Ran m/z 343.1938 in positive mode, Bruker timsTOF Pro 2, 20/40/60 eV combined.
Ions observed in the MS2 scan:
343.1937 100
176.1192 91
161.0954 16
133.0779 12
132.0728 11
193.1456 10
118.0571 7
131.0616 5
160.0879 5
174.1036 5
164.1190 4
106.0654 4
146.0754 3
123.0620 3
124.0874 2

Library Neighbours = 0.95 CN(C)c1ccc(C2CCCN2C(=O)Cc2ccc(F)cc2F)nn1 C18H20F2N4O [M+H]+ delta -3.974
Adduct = [M+H]+
Candidate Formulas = C19H23FN4O (+2.7 ppm), C11H22N10O3 (-3.2 ppm), C19H26N4S (-3.8 ppm), C16H27FN4OS (-7.1 ppm); 41 CHNOPSFCl formulas within 10 ppm
Formula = C19H23FN4O
Precursor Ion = C19H24FN4O+
Smiles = N(C)(C)c1ccc(C2CCCN2C(=O)Cc2cc(C)ccc2F)nn1
